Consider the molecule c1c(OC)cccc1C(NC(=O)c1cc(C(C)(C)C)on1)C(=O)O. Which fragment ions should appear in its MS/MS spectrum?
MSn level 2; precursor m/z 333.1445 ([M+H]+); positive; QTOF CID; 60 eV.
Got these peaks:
[77.0391, 695] [79.0550, 58] [81.0567, 39] [81.0715, 86] [91.0561, 81] [93.0333, 95] [94.0419, 1000] [107.0490, 182] [109.0619, 128] [109.0652, 995] [121.0637, 57] [122.0365, 46] [125.0350, 340] [143.0449, 59] [152.0718, 870] [162.0553, 182]
